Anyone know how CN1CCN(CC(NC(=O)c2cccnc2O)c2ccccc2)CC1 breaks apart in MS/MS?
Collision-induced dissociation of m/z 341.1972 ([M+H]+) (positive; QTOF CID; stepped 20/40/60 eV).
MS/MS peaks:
mz,intensity,formula
93.0459,5,C5H5N2+
94.0294,6,C5H4NO+
103.0550,12,C8H7+
105.0707,12,C8H9+
120.0817,13,C8H10N+
121.0425,39,C6H5N2O+
122.0251,43,C6H4NO2+
160.1127,7,C11H14N+
203.1552,23,C13H19N2+
223.0875,4,C14H11N2O+
241.0980,70,C14H13N2O2+
341.1983,100,C19H25N4O2+
